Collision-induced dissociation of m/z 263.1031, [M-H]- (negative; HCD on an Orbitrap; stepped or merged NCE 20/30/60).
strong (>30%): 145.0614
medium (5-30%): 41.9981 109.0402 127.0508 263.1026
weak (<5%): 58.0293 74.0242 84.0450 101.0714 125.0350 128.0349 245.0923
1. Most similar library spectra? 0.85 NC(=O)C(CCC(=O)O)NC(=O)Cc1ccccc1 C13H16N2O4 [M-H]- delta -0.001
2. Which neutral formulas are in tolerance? C13H16N2O4 (-2.4 ppm), C8H16F4N2O3 (+2.5 ppm), C13H22ClFS (-4.2 ppm); 9 CHNOPSFCl formulas within 5 ppm
3. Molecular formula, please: C13H16N2O4
4. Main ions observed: 145.0614 C5H9N2O3-; 128.0349 C5H6NO3-; 127.0508 C5H7N2O2-; 109.0402 C5H5N2O-; 41.9981 CNO-
5. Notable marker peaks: 74.0242 = glycinate, 41.9981 = cyanate
6. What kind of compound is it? Carboxylic acids and derivatives / Amino acids, peptides, and analogues
7. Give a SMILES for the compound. NC(=O)CCC(NC(=O)Cc1ccccc1)C(=O)O
8. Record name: Phenylacetylglutamine
